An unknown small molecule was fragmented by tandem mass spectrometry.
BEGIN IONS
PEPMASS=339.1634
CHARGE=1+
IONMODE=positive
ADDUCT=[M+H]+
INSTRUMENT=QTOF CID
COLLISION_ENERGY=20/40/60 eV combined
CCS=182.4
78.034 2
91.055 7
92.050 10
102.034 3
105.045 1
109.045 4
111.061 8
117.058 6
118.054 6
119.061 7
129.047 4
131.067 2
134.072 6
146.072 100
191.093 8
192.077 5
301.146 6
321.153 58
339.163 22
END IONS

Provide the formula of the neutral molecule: C16H20F2N4O2. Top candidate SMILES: Cc1nn(CC(=O)NCC2(O)CCC(F)(F)CC2)c2ncccc12.
